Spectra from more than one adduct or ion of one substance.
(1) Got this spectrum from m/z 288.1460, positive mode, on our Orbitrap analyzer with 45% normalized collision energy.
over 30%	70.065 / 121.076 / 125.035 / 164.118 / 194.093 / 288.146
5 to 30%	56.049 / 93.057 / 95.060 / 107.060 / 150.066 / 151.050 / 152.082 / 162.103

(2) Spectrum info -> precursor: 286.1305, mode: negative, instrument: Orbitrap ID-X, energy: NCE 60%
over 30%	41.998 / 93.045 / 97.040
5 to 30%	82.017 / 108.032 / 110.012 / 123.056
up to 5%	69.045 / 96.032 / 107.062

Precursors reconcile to 287.1387 from 288.1460 as [M+H]+, 287.1378 from 286.1305 as [M-H]-.
FORMULA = C14H17N5O2
FRAGMENTS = from the [M-H]- precursor, 107.062 C6H7N2-, 97.040 C4H5N2O-, 93.045 C5H5N2-, 69.045 C3H5N2-, 41.998 CNO-
SMILES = Cn1c(C(=O)N2CCN(c3ccncc3)CC2)c[nH]c1=O
